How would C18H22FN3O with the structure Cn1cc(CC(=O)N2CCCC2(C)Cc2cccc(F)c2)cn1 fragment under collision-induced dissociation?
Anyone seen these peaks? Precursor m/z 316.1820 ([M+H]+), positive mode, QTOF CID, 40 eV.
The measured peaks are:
M/Z: 81.0705 84.0812 95.0609 103.0547 109.0452 123.0567 135.0609 140.0823 149.0760 177.1071 194.1344 316.1822
Abundance: 0.06 0.26 1.00 0.04 0.57 0.53 0.33 0.06 0.04 0.03 0.06 0.07
